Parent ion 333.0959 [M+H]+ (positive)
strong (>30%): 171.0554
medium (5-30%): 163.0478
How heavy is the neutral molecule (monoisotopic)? 332.0885
What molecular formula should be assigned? C16H11F3N4O
Total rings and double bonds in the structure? 12
Substructures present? amide, benzene ring, pyridine, pyrimidine, trifluoromethyl
In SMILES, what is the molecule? Cc1nc(C(=O)Nc2cccc3ncccc23)cc(C(F)(F)F)n1
MS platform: Orbitrap ID-X
CE: 60% (normalized)
